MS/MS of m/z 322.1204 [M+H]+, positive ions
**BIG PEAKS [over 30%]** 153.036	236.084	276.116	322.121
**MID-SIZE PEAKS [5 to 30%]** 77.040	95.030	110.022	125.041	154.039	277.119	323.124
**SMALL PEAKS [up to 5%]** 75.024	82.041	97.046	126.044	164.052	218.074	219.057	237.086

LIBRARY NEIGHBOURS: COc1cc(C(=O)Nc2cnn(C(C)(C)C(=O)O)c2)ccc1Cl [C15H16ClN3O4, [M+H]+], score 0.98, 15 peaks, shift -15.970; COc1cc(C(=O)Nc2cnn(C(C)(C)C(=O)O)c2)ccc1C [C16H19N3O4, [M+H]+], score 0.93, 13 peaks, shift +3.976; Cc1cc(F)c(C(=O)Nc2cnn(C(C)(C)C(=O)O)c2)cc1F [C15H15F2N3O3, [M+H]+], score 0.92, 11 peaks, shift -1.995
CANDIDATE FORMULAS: C15H16FN3O4 (+2.0 ppm), C16H17F2N3S (+6.2 ppm), C10H14F3N7O2 (-9.3 ppm); 51 CHNOPSFCl formulas within 10 ppm
FORMULA: C15H16FN3O4
PRECURSOR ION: C15H17FN3O4+
FRAGMENTS: 276.116 C14H15FN3O2+; 236.084 C11H11FN3O2+; 153.036 C8H6FO2+
SMILES: COc1cc(C(=O)Nc2cnn(C(C)(C)C(=O)O)c2)ccc1F
INSTRUMENT: Bruker timsTOF Pro 2
COLLISION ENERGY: 20/40/60 eV combined
CCS: 180.6
